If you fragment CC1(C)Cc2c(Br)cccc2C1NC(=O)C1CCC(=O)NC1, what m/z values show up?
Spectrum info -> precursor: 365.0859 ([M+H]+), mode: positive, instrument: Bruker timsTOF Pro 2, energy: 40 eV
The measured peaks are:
> 30 %: m/z 144.0941
5–30 %: m/z 129.0708 223.0120
≤ 5 %: m/z 143.0857
Ion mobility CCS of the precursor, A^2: 186.5
